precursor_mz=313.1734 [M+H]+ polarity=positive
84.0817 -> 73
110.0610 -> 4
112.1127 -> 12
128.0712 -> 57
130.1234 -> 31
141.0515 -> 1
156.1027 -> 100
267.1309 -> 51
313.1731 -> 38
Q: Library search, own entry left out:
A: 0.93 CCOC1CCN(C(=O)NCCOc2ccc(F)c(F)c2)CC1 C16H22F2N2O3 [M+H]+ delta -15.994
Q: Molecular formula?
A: C16H22F2N2O2
Q: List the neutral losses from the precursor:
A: C2H6O (ethanol) to 267.1309
Q: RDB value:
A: 6
Q: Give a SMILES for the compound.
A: CCOC1CCN(C(=O)NCCc2ccc(F)cc2F)CC1
Q: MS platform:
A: Bruker timsTOF Pro 2
Q: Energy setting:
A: 20 eV
Q: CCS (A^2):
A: 172.2
